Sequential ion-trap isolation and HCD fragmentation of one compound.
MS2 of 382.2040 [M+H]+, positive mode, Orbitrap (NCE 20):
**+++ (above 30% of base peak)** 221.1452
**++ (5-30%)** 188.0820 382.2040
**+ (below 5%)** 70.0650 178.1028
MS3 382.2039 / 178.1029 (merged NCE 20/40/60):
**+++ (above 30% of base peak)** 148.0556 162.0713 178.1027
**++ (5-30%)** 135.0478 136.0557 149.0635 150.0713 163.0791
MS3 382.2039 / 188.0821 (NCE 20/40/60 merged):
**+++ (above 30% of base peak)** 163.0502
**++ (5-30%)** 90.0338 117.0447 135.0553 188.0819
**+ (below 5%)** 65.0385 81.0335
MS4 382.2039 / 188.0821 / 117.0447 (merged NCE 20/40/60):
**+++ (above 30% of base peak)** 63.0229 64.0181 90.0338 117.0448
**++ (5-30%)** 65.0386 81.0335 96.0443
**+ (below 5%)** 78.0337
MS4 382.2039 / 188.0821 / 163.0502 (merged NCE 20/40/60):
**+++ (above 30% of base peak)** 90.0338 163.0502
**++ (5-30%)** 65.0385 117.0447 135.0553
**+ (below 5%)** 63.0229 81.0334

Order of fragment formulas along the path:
C21H25FN5O+, minus C10H12N4O gives C11H13FN+
C21H25FN5O+, minus C11H15FN2 gives C10H10N3O+, minus C3H5NO gives C7H5N2+
- Best-fit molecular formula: C21H24FN5O
- Structure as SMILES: CC(NC(=O)c1cn2ccccc2n1)c1cc(F)ccc1N1CCN(C)CC1
